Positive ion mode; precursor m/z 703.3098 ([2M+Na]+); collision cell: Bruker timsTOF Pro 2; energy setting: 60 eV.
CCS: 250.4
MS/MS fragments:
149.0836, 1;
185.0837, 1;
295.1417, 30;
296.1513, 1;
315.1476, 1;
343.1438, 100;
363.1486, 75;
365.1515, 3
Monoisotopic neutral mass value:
340.1598
Formula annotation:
C17H22F2N2O3
Elucidated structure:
CC(NC(=O)CN1CCCCCC1=O)c1cccc(OC(F)F)c1
Compound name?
N-{1-[3-(difluoromethoxy)phenyl]ethyl}-2-(2-oxoazepan-1-yl)acetamide
